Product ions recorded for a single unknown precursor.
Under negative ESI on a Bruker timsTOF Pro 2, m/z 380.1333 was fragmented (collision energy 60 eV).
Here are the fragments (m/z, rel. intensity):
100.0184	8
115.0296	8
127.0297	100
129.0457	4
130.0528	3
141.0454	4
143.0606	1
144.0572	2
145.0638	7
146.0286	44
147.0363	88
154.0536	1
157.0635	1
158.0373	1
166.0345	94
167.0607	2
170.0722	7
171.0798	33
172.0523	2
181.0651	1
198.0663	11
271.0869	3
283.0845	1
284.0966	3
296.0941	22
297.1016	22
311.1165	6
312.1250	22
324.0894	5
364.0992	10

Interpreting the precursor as [M-H]- gives M = 380.1333 + 1.0073, i.e. 381.1406 Da.
Of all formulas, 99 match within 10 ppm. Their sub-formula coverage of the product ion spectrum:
C19H24FNO4S -1.1 ppm, 96%
C20H17F2N5O +1.2 ppm, 99%
C17H18F3N5O2 -1.8 ppm, 94%
C18H22F2N3O2P -3.1 ppm, 99%
Candidate C20H17F2N5O preferred (+1.2 ppm, RDBE 14); candidates such as C18H22F2N3O2P achieve the same coverage only with more heteroatom kinds.
Subformula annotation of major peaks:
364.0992 C19H12F2N5O-, loss of CH4
312.1250 C19H14N5-, loss of CH2F2O
296.0941 C18H10N5-, loss of C2H6F2O
198.0663 C11H8N3O-, loss of C9H8F2N2
166.0345 C8H4F2N2-, loss of C12H12N3O
147.0363 C8H4FN2-, loss of C12H12FN3O
127.0297 C8H3N2-, loss of C12H13F2N3O
115.0296 C7H3N2-, loss of C13H13F2N3O
100.0184 C7H2N-, loss of C13H14F2N4O
Substructure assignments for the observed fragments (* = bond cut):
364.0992 *n1c(C2CC2)nc2cc(NC(=O)c3ccc4[nH]c(C(F)F)nc4c3)ccc21
198.0663 *C(=O)Nc1ccc2c(c1)nc(C1CC1)n2*
166.0345 *c1ccc2[nH]c(C(F)F)nc2c1
127.0297 *c1ccc2c(c1)nc(*)n2C
Assigned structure Cn1c(C2CC2)nc2cc(NC(=O)c3ccc4[nH]c(C(F)F)nc4c3)ccc21; molecular formula C20H17F2N5O.
